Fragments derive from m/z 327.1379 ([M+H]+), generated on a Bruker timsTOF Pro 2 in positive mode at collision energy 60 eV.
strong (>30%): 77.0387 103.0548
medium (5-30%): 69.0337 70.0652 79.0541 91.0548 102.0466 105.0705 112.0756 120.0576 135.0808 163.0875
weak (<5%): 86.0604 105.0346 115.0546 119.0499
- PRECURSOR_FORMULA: C15H23N2O4S+
- Interpreted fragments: 135.0808 C9H11O+; 103.0548 C8H7+; 77.0387 C6H5+
- m/z 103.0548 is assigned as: C8H7+
- m/z 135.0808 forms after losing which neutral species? C6H12N2O3S
- Characteristic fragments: 91.0548 = benzyl/tropylium, 77.0387 = phenyl
- Formula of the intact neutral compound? C15H22N2O4S
- Substructures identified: lactam, methoxy, sulfonamide, benzene ring
- What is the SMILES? COCCc1ccc(S(=O)(=O)N2CCNC(=O)CC2C)cc1
